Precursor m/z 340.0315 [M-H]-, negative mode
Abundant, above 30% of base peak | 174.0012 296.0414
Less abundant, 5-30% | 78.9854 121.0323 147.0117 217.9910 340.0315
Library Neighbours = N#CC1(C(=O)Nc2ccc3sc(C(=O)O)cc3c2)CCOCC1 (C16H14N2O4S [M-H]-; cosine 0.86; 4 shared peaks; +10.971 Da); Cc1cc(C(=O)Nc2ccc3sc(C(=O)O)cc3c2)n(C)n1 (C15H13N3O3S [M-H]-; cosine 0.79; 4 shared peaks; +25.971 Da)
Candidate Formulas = C16H12N3O2PS (0.0 ppm), C7H16Cl2F2N5O2P (+0.3 ppm), C13H2F3N9 (+0.7 ppm), C14H15NO5S2 (-1.1 ppm), C14H13ClFN3O2S (-3.9 ppm); 49 CHNOPSFCl formulas within 5 ppm
Formula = C14H15NO5S2
Smiles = CC(C)S(=O)(=O)CC(=O)Nc1ccc2sc(C(=O)O)cc2c1
Instrument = Orbitrap ID-X
Collision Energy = NCE 20
